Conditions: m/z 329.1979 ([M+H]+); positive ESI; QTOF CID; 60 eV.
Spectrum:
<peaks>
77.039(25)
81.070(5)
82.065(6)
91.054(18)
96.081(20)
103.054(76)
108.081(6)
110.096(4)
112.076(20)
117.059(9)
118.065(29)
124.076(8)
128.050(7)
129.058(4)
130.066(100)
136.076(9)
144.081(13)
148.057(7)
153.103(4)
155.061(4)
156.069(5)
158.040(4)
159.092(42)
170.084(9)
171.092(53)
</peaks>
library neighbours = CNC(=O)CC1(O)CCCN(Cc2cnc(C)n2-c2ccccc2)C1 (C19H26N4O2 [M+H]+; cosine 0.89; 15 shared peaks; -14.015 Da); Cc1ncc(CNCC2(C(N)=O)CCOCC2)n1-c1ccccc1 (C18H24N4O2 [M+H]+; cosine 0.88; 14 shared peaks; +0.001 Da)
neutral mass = 328.1899
formula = C18H24N4O2
groups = amide, alcohol, tertiary amine, benzene ring, piperidine, imidazole
smiles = Cc1ncc(CN2CCCC(O)(CC(N)=O)C2)n1-c1ccccc1
